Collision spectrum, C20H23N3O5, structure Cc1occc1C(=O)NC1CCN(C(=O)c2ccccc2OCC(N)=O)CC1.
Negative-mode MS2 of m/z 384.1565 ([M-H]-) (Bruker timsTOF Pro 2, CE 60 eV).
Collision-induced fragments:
81.0349 Th / 858 <C5H5O->
82.0287 Th / 59 <C4H4NO->
83.0136 Th / 46
93.0345 Th / 226 <C6H5O->
117.0467 Th / 346
118.0294 Th / 391 <C7H4NO->
120.0221 Th / 42
123.0332 Th / 105 <C6H5NO2->
124.0405 Th / 999 <C6H6NO2->
125.0711 Th / 48 <C6H9N2O->
133.0280 Th / 256
135.0579 Th / 81 <C7H7N2O->
136.0395 Th / 231 <C7H6NO2->
160.0778 Th / 42 <C10H10NO->
178.0850 Th / 73
179.1198 Th / 168 <C10H15N2O->
202.0885 Th / 194 <C12H12NO2->
203.0884 Th / 118
207.1131 Th / 832
219.1128 Th / 292
